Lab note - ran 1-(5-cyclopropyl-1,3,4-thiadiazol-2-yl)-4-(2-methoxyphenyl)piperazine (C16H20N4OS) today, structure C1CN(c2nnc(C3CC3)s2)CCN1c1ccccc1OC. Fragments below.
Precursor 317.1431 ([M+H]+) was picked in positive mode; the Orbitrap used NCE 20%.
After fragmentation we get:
147.0441 57
168.0588 87 C7H10N3S+
317.1435 999 C16H21N4OS+
